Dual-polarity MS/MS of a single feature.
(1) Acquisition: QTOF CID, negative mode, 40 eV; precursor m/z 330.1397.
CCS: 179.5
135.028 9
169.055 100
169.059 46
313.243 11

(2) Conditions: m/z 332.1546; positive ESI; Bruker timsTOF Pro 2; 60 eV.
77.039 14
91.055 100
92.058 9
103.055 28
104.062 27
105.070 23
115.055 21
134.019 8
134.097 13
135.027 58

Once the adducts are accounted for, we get 331.1470 from 330.1397 as [M-H]-, 331.1473 from 332.1546 as [M+H]+.
{"formula": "C16H21N5OS", "fragments": "from the [M-H]- precursor, 169.055 C6H9N4S-; 135.028 C8H7S-", "smiles": "CNC(=O)C(Cc1ccccc1)Sc1nnnn1C1CCCC1", "name": "2-[(1-cyclopentyl-1H-1,2,3,4-tetrazol-5-yl)sulfanyl]-N-methyl-3-phenylpropanamide"}
